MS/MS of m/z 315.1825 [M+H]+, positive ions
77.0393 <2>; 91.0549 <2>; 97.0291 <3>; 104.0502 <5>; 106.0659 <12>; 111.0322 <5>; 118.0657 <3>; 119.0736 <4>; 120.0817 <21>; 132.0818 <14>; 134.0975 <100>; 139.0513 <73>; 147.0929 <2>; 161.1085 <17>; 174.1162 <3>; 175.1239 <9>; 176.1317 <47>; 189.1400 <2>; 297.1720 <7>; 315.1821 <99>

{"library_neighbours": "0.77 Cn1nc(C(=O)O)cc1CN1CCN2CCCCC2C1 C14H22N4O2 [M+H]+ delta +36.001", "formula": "C17H22N4O2", "precursor_ion": "C17H23N4O2+", "fragments": "176.1317 C11H16N2+, 161.1085 C10H13N2+, 139.0513 C6H7N2O2+, 134.0975 C9H12N+, 120.0817 C8H10N+", "groups": "carboxylic acid; tertiary amine; aniline nitrogen; benzene ring; piperazine; pyrazole", "smiles": "CC1CN(Cc2cc(C(=O)O)nn2C)CCN1c1ccccc1", "instrument": "Bruker timsTOF Pro 2", "collision_energy": "stepped 20/40/60 eV"}
